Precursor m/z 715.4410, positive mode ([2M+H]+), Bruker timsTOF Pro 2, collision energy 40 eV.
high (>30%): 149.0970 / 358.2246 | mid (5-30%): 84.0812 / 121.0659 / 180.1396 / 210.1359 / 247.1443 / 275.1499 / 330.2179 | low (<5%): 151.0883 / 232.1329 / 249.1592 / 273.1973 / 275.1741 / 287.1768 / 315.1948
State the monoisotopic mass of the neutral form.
357.2165
Q: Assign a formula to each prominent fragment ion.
358.2246 C19H28N5O2+, 210.1359 C9H16N5O+, 180.1396 C11H18NO+, 149.0970 C10H13O+, 121.0659 C8H9O+
Interpret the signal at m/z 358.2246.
C19H28N5O2+
Give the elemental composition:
C19H27N5O2
Putative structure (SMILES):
COc1ccccc1CC(C)N(C)C(=O)c1cn(C2CCNCC2)nn1
